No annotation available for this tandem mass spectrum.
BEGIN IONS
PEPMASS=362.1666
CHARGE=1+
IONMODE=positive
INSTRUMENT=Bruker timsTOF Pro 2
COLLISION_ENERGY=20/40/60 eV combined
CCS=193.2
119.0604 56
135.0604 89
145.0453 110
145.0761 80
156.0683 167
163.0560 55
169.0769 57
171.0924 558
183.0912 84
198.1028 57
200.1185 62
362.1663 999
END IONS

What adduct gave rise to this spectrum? [M+H]+
State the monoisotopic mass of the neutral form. 361.1590
Fragment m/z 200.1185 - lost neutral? C10H7FO
Determine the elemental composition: C22H20FN3O
Structural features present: amide, benzene ring, pyridine, aryl fluoride
Which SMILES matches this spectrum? O=C(C1CC1c1ccccc1F)N1CC=C(c2c[nH]c3ncccc23)CC1
